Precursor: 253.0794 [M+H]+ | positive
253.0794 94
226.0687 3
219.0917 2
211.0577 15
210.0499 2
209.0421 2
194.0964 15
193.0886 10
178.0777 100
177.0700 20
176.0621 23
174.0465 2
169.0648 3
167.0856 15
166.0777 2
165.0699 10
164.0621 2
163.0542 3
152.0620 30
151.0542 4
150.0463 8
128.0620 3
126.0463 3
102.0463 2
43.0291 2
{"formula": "C15H12N2S", "fragments": "152.0620 C12H8+; 151.0542 C12H7+", "class": "Azoles", "smiles": "Nc1nc(-c2ccc(-c3ccccc3)cc2)cs1", "instrument": "Orbitrap ID-X, MSn scans merged into one pseudo-MS2", "collision_energy": "stepped or merged NCE 20/40/45/60"}
